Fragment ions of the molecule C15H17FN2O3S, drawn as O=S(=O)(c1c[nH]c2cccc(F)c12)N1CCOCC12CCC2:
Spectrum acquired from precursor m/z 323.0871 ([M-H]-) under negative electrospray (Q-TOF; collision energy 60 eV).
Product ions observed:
[112.0188,13]
[113.0269,54]
[133.0335,100]
[149.0284,9]
